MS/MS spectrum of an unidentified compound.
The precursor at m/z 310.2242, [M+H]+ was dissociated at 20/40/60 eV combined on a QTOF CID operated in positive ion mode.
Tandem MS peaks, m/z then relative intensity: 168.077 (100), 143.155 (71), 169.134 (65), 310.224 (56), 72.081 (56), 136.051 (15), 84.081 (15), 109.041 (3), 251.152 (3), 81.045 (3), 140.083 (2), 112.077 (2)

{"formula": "C15H27N5O2", "smiles": "CCN(C)CC1CCN(C(=O)Nc2cnn(CCOC)c2)C1"}
